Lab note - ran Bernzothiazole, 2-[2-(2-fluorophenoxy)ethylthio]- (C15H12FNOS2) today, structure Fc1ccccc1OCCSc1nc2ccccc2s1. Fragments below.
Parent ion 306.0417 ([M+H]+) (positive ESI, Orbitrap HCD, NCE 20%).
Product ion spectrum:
194.0092:999 306.0419:953 139.0553:67 167.9937:59 165.9781:26
